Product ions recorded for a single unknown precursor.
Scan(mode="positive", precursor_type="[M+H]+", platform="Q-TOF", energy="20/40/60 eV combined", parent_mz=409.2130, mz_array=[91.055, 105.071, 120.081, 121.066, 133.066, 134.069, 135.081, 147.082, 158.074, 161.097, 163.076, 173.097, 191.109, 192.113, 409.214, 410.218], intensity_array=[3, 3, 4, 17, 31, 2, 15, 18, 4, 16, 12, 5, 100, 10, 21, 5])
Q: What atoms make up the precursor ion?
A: C24H29N2O4+
Q: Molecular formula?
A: C24H28N2O4
Q: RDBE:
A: 12
Q: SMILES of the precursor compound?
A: C(=O)(NC1CCN(c2ccc(C)cc2)C1=O)C1(c2ccc(OC)cc2)CCOCC1
